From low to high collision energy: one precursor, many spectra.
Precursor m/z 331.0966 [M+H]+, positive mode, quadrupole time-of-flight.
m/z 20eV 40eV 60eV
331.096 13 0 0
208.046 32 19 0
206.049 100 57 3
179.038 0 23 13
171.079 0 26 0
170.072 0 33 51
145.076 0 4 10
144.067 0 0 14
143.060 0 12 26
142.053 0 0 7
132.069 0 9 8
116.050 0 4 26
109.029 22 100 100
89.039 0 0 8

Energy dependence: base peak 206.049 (C10H9ClN3+) at low CE -> 109.029 (C6H5O2+) at high CE.
Fragments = 206.049 C10H9ClN3+; 170.072 C10H8N3+; 143.060 C9H7N2+; 109.029 C6H5O2+
Formula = C16H15ClN4O2
Smiles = Cc1ccc(CNC(=O)c2ccoc2C)c(-n2cc(Cl)cn2)n1
Name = N-{[2-(4-chloro-1H-pyrazol-1-yl)-6-methylpyridin-3-yl]methyl}-2-methylfuran-3-carboxamide
